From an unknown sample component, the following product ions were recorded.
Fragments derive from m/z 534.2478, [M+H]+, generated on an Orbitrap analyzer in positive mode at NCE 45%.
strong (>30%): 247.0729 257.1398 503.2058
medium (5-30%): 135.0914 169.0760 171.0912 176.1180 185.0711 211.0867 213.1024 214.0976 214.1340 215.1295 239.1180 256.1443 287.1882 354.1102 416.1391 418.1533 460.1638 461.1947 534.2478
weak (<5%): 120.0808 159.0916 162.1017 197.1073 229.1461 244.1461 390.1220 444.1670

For [M+H]+ the neutral molecule weighs 534.2478 - 1.0073 = 533.2405.
134 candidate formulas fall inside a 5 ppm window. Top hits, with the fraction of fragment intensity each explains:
C26H36ClN5O5 0.0 ppm, 98%
C25H36N5O6P +0.4 ppm, 98%
C30H30F3N5O +0.5 ppm, 98%
Explained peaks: C30H30F3N5O ties C26H36ClN5O5. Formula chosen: C30H30F3N5O (+0.5 ppm, RDBE 17).
Identify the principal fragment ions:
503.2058 C29H26F3N4O+, loss of methylamine (CH5N)
461.1947 C27H24F3N4+, loss of C3H7NO
257.1398 C14H17N4O+, loss of C16H14F3N
213.1024 C13H13N2O+, loss of C17H18F3N3
135.0914 C8H11N2+, loss of C22H20F3N3O
Interpreted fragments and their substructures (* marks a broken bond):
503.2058 *C(=O)CCc1cc(-c2ccc(-c3ccc(C(F)(F)F)cc3)cc2)nn1-c1ccc(N2CCNCC2)cc1
461.1947 *Cc1cc(-c2ccc(-c3ccc(C(F)(F)F)cc3)cc2)nn1-c1ccc(N2CCNCC2)cc1
Structure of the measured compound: ILK-IN-2, C30H30F3N5O, CNC(=O)CCc1cc(-c2ccc(-c3ccc(C(F)(F)F)cc3)cc2)nn1-c1ccc(N2CCNCC2)cc1.
